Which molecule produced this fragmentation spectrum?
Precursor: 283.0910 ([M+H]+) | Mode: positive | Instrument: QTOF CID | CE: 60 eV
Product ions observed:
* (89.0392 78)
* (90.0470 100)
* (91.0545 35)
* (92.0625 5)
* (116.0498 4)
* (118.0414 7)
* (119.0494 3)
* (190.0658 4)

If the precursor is [M+H]+, then M = 283.0910 - 1.0073 = 282.0837 Da.
10 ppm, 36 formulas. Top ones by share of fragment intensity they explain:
C13H15FN2O2S -0.4 ppm, 100%
C11H9F3N6 -1.3 ppm, 100%
C16H14N2OS +3.7 ppm, 100%
C13H12F2N2O3 +7.5 ppm, 100%
C9H11FN8S +9.2 ppm, 100%
Fragments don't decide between C16H14N2OS and C11H9F3N6 here. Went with C16H14N2OS (+3.7 ppm, RDBE 11).
Peak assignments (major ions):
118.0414 C8H6O+, loss of C8H9N2S
92.0625 C7H8+, loss of C9H7N2OS
91.0545 C7H7+, loss of C9H8N2OS; benzyl/tropylium
90.0470 C7H6+, loss of C9H9N2OS
89.0392 C7H5+, loss of C9H10N2OS
Suggested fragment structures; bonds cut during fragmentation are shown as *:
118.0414 *Cc1cccc(C(*)=O)c1
92.0625 *Cc1cccc(*)c1
91.0545 *Cc1cccc(*)c1
90.0470 *Cc1cccc(*)c1
We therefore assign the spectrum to CNC(=O)c1cccc(CSc2cccc(C#N)c2)c1, a compound of formula C16H14N2OS.
